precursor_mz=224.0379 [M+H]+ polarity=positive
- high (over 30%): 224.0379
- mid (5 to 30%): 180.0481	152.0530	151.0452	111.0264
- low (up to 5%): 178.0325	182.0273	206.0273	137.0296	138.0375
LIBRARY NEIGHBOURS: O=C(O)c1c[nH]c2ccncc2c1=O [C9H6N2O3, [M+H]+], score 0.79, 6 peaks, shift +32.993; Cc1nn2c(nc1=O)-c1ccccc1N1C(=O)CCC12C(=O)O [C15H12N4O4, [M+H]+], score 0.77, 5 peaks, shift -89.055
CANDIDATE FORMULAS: C8H3F2N5O (+0.3 ppm), C10H9NO3S (+1.4 ppm), C8H11F2NS2 (+2.4 ppm), C10H7ClFN3 (-2.8 ppm); 6 CHNOPSFCl formulas within 5 ppm
FORMULA: C10H9NO3S
FRAGMENTS: 180.0481 C9H10NOS+; 178.0325 C9H8NOS+; 152.0530 C8H10NS+; 151.0452 C8H9NS+
SMILES: c1(C(=O)O)cc(-c2csc(C)n2)c(C)o1
INSTRUMENT: Orbitrap ID-X
COLLISION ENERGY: 20% (normalized)
